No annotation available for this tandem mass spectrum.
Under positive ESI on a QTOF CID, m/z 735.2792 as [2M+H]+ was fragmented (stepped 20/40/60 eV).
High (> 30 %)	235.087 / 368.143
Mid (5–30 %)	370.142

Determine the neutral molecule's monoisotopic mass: 367.1354. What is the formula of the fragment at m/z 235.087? C15H11N2O+. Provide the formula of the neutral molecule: C20H21N3O2S. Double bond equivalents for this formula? 12. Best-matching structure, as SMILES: Cc1nc2cc(C(=O)NCC3(S(C)=O)CC3)ccc2n1-c1ccccc1.
